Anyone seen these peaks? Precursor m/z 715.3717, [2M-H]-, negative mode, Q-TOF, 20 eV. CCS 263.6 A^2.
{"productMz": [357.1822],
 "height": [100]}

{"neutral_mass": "358.1893", "formula": "C20H26N2O4", "precursor_ion": "C40H51N4O8-"}
